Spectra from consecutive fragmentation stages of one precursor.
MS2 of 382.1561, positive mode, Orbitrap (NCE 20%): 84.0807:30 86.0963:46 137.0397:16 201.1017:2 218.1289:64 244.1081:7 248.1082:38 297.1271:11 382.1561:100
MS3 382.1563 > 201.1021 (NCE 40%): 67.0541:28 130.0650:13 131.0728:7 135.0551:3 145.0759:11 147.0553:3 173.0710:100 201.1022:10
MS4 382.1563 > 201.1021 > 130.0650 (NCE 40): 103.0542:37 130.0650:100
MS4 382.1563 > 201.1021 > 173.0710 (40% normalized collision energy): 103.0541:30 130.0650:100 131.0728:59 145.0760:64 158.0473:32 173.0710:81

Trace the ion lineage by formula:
C21H21FN3O3+ -(C9H8FNO2)-> C12H13N2O+ -(C3H5NO)-> C9H8N+
C21H21FN3O3+ -(C9H8FNO2)-> C12H13N2O+ -(C2H4)-> C10H9N2O+
Give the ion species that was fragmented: [M+H]+. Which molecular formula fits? C21H20FN3O3. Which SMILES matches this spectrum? O=C(C1Cc2cc(F)ccc2O1)N1CCC(n2c(=O)[nH]c3ccccc32)CC1.
